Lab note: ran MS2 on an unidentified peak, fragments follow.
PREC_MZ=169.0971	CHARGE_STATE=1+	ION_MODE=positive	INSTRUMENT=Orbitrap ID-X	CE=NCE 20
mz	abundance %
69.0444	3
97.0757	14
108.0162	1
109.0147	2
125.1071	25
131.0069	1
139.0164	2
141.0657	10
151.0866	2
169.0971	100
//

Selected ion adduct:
[M+H]+
Give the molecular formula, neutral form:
C8H12N2O2
Which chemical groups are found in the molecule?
carboxylic acid, pyrazole
Annotated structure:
CCc1c(C(=O)O)cnn1CC
